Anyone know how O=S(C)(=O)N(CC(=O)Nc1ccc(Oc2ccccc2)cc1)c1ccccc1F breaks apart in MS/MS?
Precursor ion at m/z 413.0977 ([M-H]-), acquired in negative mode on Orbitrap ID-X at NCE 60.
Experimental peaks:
big peaks (>30%): 78.985 [CH3O2S-], 184.076 [C12H10NO-], 107.037 [C6H5NO-], 208.063, 63.962 [O2S-], 285.102 [C19H13N2O-]
mid-size peaks (5-30%): 209.071 [C13H9N2O-], 117.045, 95.030 [C6H4F-], 315.113 [C20H15N2O2-], 134.024 [C7H4NO2-], 93.034 [C6H5O-], 118.029 [C7H4NO-], 238.073 [C14H10N2O2-], 287.118 [C19H15N2O-]
small peaks (<5%): 150.035, 185.060, 143.061, 210.055 [C13H8NO2-], 60.975 [CHOS-]
